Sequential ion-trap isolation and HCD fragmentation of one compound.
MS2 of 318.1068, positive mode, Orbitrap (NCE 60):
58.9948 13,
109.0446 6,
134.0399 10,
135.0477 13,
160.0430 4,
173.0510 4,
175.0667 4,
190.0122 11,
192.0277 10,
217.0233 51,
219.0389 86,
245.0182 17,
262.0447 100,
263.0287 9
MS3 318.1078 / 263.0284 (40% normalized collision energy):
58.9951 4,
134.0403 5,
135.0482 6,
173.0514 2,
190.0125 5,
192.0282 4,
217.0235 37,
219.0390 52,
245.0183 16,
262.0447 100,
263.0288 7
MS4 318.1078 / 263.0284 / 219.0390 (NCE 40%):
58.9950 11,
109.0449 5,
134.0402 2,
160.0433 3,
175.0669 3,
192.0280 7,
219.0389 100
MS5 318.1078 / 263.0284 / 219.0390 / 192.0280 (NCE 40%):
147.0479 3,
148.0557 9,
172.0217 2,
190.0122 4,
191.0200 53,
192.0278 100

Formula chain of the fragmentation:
C16H17FN3OS+, minus CH10FN gives C15H7N2OS+
ADDUCT: [M+H]+
FORMULA: C16H16FN3OS
SMILES: CC(C)(C)NC(=O)c1csc2nc(-c3ccc(F)cc3)cn12
